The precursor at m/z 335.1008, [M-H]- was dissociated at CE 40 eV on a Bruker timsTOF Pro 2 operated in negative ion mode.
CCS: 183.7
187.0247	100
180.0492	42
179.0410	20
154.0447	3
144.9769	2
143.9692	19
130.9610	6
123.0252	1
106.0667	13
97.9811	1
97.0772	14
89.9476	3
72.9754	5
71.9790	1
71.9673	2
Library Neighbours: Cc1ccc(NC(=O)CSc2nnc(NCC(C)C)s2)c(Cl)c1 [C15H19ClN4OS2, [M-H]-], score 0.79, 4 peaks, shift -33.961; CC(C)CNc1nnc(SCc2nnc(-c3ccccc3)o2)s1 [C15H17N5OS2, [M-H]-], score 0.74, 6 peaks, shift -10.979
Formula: C15H20N4OS2
Precursor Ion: C15H19N4OS2-
Fragments: 180.0492 C9H10NOS-; 143.9692 C3H2N3S2-; 106.0667 C7H8N-
Rdbe: 8
Groups: amide; thioether; benzene ring
Smiles: Cc1ccccc1NC(=O)CSc1nnc(NCC(C)C)s1
